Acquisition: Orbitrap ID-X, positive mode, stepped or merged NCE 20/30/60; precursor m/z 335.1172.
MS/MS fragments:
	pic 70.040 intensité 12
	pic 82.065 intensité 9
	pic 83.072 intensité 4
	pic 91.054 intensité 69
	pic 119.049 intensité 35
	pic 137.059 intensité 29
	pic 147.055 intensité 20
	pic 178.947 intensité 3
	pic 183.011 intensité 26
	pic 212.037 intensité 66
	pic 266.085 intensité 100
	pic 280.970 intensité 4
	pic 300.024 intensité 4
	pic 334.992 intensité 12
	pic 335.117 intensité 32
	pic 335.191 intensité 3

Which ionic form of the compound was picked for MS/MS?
[M+H]+
Can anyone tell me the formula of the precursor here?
C15H19N4O3S+
Which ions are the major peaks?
266.085 C13H16NO3S+; 212.037 C9H10NO3S+; 91.054 C7H7+
Which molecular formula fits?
C15H18N4O3S
Functional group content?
ketone, sulfonamide, benzene ring, piperidine
Propose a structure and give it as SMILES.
CC(=O)c1cccc(S(=O)(=O)N2CCC(n3nccn3)CC2)c1
